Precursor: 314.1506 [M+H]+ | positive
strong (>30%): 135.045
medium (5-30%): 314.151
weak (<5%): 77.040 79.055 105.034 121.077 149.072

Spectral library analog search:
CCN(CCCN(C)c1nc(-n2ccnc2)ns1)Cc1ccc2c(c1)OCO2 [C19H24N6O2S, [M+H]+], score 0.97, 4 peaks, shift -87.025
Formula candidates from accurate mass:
C10H25ClN5O2P (-0.4 ppm), C11H25Cl2N5O (-0.9 ppm), C17H19N3O3 (+2.2 ppm), C10H16FN9O2 (+7.1 ppm), C10H24N3O6P (+9.7 ppm); 35 CHNOPSFCl formulas within 10 ppm
Suggest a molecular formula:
C17H19N3O3
Can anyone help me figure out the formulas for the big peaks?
135.045 C8H7O2+; 121.077 C7H9N2+
Rings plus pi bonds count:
10
Top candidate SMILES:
CN(Cc1ccc2c(c1)OCO2)C(=O)C1CCc2cncn2C1
Which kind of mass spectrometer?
Bruker timsTOF Pro 2
Energy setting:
40 eV
Collision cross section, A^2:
175.6
